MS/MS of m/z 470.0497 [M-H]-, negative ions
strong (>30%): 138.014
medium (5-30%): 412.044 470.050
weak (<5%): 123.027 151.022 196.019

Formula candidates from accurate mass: C30H9N5S (-1.9 ppm), C21H17F4NO3S2 (-3.4 ppm), C16H23FNO8PS2 (-3.6 ppm), C28H16Cl2FNO (-4.9 ppm); 206 CHNOPSFCl formulas within 5 ppm
Elemental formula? C21H17F4NO3S2
Fragment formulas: 412.044 C19H14F4NOS2-; 138.014 C7H6OS-; 123.027 C7H7S-
Compound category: Benzene and substituted derivatives / Phenoxyacetic acid derivatives
What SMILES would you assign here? Cc1cc(SCc2sc(-c3ccc(C(F)(F)F)c(F)c3)nc2C)ccc1OCC(=O)O
Instrument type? Orbitrap ID-X
Collision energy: NCE 20/30/60 merged
